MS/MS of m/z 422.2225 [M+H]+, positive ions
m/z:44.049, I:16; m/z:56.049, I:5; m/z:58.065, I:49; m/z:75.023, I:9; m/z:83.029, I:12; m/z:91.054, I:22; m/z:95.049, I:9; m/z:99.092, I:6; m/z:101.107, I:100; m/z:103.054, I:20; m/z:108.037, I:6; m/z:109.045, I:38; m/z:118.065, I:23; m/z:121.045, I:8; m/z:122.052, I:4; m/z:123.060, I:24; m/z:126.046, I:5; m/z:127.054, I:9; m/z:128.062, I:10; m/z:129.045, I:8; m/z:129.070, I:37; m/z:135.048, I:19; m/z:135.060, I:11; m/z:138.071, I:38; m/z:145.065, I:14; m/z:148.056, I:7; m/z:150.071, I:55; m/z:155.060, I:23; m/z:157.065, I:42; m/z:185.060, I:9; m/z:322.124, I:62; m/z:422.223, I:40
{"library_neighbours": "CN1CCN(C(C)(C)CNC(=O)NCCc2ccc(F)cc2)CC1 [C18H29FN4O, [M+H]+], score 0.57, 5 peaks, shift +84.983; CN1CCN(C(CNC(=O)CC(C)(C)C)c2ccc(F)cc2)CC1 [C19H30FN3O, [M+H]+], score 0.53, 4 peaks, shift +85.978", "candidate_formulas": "C20H29ClFN7 (-1.1 ppm), C18H33FN3O5P (+2.5 ppm), C25H28FN3O2 (-3.2 ppm), C21H24FN9 (+3.2 ppm), C16H31N5O8 (-4.8 ppm); 47 CHNOPSFCl formulas within 5 ppm", "formula": "C25H28FN3O2", "diagnostic_ions": "109.045 = fluorobenzyl, 91.054 = benzyl/tropylium", "smiles": "C1CN(C(CNC(=O)COc2ccc3ccccc3c2)c2ccc(F)cc2)CCN1C", "instrument": "Orbitrap ID-X, MSn scans merged into one pseudo-MS2", "collision_energy": "NCE 20/30/40/60 merged"}
